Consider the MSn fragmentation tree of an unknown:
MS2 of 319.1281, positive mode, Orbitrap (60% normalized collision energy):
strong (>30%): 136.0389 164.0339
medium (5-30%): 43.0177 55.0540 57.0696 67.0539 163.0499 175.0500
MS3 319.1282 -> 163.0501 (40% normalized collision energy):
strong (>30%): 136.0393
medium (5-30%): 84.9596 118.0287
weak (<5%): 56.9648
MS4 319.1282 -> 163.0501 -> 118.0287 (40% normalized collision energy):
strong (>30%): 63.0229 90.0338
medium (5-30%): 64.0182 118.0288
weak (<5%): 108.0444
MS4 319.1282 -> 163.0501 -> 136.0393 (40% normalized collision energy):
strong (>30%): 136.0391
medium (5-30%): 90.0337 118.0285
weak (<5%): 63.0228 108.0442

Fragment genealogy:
C16H19N2O5+ -(C8H12O3)-> C8H7N2O2+ -(CH3NO)-> C7H4NO+
C16H19N2O5+ -(C8H12O3)-> C8H7N2O2+ -(CHN)-> C7H6NO2+
How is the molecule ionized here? [M+H]+
Neutral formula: C16H18N2O5
Which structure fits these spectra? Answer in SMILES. O=C(O)CCN(C(=O)c1nccc2occc12)C1CCOCC1
